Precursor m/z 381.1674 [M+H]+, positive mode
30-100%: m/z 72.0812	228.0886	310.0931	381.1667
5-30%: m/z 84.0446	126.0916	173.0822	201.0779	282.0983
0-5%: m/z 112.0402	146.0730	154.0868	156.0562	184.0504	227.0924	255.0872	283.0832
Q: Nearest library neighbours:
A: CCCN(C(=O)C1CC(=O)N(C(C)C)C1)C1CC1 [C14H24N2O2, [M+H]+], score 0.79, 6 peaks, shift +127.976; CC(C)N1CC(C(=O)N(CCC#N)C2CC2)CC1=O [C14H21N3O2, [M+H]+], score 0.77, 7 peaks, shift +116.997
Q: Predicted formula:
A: C19H20N6O3
Q: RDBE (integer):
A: 13
Q: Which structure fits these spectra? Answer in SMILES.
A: CCCN1CC(C(=O)Nc2ccc(-n3ncc4c(=O)[nH]cnc43)cc2)CC1=O
Q: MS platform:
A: Bruker timsTOF Pro 2
Q: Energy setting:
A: stepped 20/40/60 eV
Q: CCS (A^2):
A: 189.6
